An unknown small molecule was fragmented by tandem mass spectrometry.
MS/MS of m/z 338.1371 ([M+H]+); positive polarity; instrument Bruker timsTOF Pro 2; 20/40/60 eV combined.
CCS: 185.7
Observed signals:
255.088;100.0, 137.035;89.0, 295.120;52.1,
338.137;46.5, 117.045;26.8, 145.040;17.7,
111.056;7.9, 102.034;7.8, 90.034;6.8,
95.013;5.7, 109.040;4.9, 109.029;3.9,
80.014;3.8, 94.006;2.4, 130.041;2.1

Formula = C16H15N7O2
Groups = amide, benzene ring
Smiles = Cn1nc(C(=O)Nc2cccc(-c3nnnn3C3CC3)c2)ccc1=O
Name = N-[3-(1-cyclopropyl-1H-1,2,3,4-tetrazol-5-yl)phenyl]-1-methyl-6-oxo-1,6-dihydropyridazine-3-carboxamide
